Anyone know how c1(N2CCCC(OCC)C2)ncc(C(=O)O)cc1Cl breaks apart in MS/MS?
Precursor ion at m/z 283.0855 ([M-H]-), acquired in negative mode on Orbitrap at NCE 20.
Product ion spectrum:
Strong (above 30% of base peak): 283.0848 [C13H16ClN2O3-] 193.0530 [C10H10ClN2-]
Medium (5-30%): 239.0950 [C12H16ClN2O-] 43.0185 [C2H3O-]
Weak (below 5%): 157.0764 [C10H9N2-] 181.0074 41.0028 [C2HO-] 45.0342 [C2H5O-]
